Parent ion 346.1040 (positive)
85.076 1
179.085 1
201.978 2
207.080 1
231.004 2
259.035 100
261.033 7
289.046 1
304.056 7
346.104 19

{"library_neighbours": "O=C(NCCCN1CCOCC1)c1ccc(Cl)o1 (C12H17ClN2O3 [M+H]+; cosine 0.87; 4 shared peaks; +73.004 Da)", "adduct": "[M+H]+", "formula": "C14H17F2N3O3S", "fragments": "304.056 C11H12F2N3O3S+; 259.035 C10H9F2N2O2S+", "smiles": "CCN(CC(=O)NC(C)C)S(=O)(=O)c1c(F)cc(C#N)cc1F", "instrument": "Bruker timsTOF Pro 2", "collision_energy": "20 eV", "ccs": "176.2"}
